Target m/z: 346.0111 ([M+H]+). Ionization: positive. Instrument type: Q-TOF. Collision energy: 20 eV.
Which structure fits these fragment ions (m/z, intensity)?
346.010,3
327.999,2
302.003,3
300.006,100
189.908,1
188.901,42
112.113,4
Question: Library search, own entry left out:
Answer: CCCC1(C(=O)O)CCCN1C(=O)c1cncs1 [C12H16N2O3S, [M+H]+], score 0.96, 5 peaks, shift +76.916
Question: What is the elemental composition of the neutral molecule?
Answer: C13H16BrNO3S
Question: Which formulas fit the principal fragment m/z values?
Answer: 300.006 C12H15BrNOS+; 188.901 C5H2BrOS+; 112.113 C7H14N+
Question: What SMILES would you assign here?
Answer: CC1CCC(NC(=O)c2sccc2Br)(C(=O)O)CC1
